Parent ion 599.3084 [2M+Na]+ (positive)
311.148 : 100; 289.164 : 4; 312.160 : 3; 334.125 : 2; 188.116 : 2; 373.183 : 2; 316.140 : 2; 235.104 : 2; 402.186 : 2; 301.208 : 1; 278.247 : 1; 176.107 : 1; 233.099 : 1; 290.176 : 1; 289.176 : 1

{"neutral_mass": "288.1586", "formula": "C15H20N4O2", "fragments": "311.148 C15H20N4NaO2+", "rdbe": "8", "name": "6-cyclobutyl-3-{[3-(2-methylpropyl)-1,2,4-oxadiazol-5-yl]methyl}-3,4-dihydropyrimidin-4-one", "smiles": "CC(C)Cc1noc(Cn2cnc(C3CCC3)cc2=O)n1", "instrument": "Bruker timsTOF Pro 2", "collision_energy": "20/40/60 eV combined", "ccs": "248.2"}
